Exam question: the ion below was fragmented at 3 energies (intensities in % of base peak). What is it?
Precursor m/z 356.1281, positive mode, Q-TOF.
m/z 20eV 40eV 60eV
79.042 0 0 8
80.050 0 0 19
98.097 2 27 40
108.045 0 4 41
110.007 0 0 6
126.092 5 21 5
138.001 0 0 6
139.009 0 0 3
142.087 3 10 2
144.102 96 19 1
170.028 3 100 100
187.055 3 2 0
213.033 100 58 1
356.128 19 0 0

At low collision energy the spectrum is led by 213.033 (C8H9N2O3S+); at high energy, 170.028 (C7H8NO2S+) takes over.
1. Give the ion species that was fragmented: [M+H]+
2. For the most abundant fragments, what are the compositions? 213.033 C8H9N2O3S+, 170.028 C7H8NO2S+, 144.102 C7H14NO2+, 126.092 C7H12NO+, 108.045 C6H6NO+, 98.097 C6H12N+, 80.050 C5H6N+
3. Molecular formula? C15H21N3O5S
4. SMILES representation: CC1CCN(C(=O)NCc2ncccc2S(C)(=O)=O)CC1C(=O)O
